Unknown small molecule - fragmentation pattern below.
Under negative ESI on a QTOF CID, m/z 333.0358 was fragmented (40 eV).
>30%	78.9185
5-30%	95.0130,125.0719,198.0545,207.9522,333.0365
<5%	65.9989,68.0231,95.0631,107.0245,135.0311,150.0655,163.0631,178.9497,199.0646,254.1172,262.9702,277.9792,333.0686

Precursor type [M-H]-; M(neutral) = 333.0358 + 1.0073 = 334.0431 Da.
Elemental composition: C14H15BrN4O, +0.5 ppm, RDBE 9.
Explained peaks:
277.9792 C10H7BrN4O-, loss of C4H7
262.9702 C10H6BrN3O-, loss of C4H8N
198.0545 C10H6N4O-, loss of C4H8Br
178.9497 C8H4Br-, loss of C6H10N4O
95.0130 C3HN3O-, loss of C11H13BrN
78.9185 Br-, loss of C14H14N4O; bromide
Annotation: c1(Br)cccc(CN(CC2CC2)C(=O)c2c[nH]nn2)c1, C14H15BrN4O
